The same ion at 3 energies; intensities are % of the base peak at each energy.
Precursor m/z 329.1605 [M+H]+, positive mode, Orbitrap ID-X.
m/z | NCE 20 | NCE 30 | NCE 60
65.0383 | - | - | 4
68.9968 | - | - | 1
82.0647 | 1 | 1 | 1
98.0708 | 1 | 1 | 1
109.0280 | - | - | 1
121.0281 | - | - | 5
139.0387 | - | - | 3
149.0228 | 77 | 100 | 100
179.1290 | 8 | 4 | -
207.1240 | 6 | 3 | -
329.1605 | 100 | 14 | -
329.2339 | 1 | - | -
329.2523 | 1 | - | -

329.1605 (C17H21N4O3+) rules the low-energy spectrum, and 149.0228 (C8H5O3+) rules the high-energy one.
MS2 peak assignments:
149.0228 C8H5O3+
Neutral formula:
C17H20N4O3
So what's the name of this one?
1-(1,3-dioxaindane-5-carbonyl)-4-(4-ethyl-4H-1,2,4-triazol-3-yl)piperidine
Structure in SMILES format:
C1Oc2ccc(C(=O)N3CCC(c4nncn4CC)CC3)cc2O1
